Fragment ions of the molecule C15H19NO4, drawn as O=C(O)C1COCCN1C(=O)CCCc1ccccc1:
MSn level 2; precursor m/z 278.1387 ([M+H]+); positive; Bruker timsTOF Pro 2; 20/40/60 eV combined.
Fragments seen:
strong (>30%): 86.0607 [C4H8NO+] 91.0549 [C7H7+] 129.0707 [C10H9+] 132.0666 [C5H10NO3+] 147.0815 [C10H11O+]
medium (5-30%): 117.0707 [C9H9+] 127.0550 [C10H7+] 128.0630 [C10H8+]
weak (<5%): 105.0706 [C8H9+] 119.0861 [C9H11+] 278.1386 [C15H20NO4+]
CCS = 160.3
